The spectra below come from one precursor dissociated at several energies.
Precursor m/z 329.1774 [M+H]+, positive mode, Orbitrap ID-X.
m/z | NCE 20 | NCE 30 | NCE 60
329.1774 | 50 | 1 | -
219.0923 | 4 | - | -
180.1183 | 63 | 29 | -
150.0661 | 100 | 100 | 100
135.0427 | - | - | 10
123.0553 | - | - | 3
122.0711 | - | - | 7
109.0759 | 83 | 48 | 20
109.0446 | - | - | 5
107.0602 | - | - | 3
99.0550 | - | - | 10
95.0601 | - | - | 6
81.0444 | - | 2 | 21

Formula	C18H21FN4O
Name	N-(2-ethylpyrimidin-5-yl)-3-[(4-fluorophenyl)methyl]pyrrolidine-1-carboxamide
Smiles	CCc1ncc(NC(=O)N2CCC(Cc3ccc(F)cc3)C2)cn1
